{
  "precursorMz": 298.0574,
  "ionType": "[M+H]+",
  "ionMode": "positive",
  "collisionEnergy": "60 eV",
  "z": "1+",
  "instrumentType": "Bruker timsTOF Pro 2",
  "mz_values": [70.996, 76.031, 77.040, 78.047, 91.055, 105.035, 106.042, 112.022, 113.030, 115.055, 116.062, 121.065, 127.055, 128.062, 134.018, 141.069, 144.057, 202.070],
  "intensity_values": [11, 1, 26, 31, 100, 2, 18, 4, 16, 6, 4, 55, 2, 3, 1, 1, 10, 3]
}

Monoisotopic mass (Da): 297.0493. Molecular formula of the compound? C13H15NO3S2. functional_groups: sulfone; methoxy; benzene ring; thiazole. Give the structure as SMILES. c1cc(CS(=O)(=O)Cc2csc(C)n2)cc(OC)c1.
